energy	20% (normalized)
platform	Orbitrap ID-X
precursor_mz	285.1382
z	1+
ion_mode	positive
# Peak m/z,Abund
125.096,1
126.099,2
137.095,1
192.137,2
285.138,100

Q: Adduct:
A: [M+H]+
Q: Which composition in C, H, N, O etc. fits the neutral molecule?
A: C12H20N4O2S
Q: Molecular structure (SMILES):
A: CCS(=O)(=O)N1CCN(c2cc(C)nc(C)n2)CC1
